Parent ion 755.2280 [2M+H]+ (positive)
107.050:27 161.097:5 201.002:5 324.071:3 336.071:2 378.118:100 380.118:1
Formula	C19H20FNO4S
Groups	amide; sulfone; phenol; benzene ring; aryl fluoride
Smiles	CS(=O)(=O)c1ccc(F)c(C(=O)N(Cc2cccc(O)c2)CC2CC2)c1
Instrument	Bruker timsTOF Pro 2
Collision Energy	stepped 20/40/60 eV
Ccs	254.6
